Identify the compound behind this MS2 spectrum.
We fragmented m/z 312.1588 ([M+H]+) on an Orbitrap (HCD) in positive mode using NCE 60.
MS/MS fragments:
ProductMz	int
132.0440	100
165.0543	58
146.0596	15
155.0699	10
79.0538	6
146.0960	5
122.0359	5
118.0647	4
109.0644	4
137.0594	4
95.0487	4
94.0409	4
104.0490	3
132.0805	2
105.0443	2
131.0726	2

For [M+H]+ the neutral molecule weighs 312.1588 - 1.0073 = 311.1515.
We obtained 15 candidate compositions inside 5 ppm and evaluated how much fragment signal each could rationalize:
C14H22ClN5O +0.8 ppm, 66%
C13H22N5O2P +1.3 ppm, 70%
C19H21NO3 -2.0 ppm, 99%
C12H18FN7O2 +3.0 ppm, 70%
Given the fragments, C19H21NO3 is the most plausible formula (-2.0 ppm; RDBE 10).
What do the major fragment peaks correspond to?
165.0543 C9H9O3+, loss of C10H13N
146.0960 C10H12N+, loss of C9H10O3
146.0596 C9H8NO+, loss of C10H14O2
132.0440 C8H6NO+, loss of C11H16O2
79.0538 C6H7+, loss of C13H15NO3
Q: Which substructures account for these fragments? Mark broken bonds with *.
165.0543 *C(=O)c1ccc(OC)c(OC)c1
146.0960 *N1CCCCc2ccccc21
79.0538 *c1ccccc1*
Identified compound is 1-(3,4-dimethoxybenzoyl)-2,3,4,5-tetrahydro-1H-1-benzazepine; C19H21NO3; COc1ccc(C(=O)N2CCCCc3ccccc32)cc1OC
